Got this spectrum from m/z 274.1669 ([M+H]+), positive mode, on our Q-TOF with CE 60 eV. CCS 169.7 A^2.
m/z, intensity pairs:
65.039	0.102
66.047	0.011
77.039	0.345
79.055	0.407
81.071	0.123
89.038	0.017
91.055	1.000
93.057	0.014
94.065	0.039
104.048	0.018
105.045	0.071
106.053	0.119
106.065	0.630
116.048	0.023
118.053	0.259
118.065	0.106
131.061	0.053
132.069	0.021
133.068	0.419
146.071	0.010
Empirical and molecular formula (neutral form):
C14H19N5O
Best-matching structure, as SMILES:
c1(NC2CCC(O)CC2)nnnn1-c1ccc(C)cc1
